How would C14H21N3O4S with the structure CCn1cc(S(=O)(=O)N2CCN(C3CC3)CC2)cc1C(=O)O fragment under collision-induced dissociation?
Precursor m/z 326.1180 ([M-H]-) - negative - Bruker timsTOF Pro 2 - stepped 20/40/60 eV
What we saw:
m/z | 81.021 | 128.989 | 198.034 | 226.065 | 254.097 | 282.128 | 326.117
RA | 0.062 | 0.191 | 0.069 | 0.268 | 1.000 | 0.060 | 0.040
assignment | - | C4H3NO2S- | - | C9H12N3O2S- | C11H16N3O2S- | C13H20N3O2S- | C14H20N3O4S-
